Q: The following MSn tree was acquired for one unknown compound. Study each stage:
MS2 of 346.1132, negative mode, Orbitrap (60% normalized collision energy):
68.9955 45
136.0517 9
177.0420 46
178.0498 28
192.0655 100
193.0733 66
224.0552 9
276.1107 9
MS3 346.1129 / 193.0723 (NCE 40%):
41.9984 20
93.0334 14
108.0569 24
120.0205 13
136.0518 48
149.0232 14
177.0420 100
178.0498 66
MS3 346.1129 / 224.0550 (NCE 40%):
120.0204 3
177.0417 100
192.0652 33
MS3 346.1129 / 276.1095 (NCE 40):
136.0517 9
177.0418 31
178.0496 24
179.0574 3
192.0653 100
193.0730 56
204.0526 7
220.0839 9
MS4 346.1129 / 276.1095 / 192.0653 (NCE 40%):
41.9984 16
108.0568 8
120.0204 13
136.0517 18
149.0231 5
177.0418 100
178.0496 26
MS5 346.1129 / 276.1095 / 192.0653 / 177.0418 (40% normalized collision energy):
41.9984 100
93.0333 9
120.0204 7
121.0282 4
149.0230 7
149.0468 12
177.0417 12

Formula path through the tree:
C13H15F3N5O3-, minus C5H6F3NO gives C8H9N4O2-
C13H15F3N5O3-, minus CHF3 gives C12H14N5O3-, minus C4H6NO gives C8H8N4O2-, minus CH3 gives C7H5N4O2-
Adduct: [M-H]-
Formula: C13H16F3N5O3
Smiles: Cn1c(=O)c2[nH]c(CN3CCC(O)(C(F)(F)F)C3)nc2n(C)c1=O
